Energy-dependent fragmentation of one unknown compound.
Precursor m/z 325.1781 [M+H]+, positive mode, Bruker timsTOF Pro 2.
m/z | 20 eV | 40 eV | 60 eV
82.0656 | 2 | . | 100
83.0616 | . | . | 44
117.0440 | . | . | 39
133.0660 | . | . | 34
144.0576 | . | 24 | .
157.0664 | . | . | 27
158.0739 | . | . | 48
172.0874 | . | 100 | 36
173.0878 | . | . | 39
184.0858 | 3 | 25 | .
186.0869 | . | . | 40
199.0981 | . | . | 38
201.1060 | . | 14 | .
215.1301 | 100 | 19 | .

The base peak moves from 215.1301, C12H15N4+, at the lowest energy to 82.0656, C5H8N+, at the highest.
FORMULA: C17H20N6O
SMILES: o1nc(C2CC2)nc1C1CN(c2nc(C)ccc2C#N)CCN1C
NAME: 2-[3-(3-cyclopropyl-1,2,4-oxadiazol-5-yl)-4-methylpiperazin-1-yl]-6-methylpyridine-3-carbonitrile
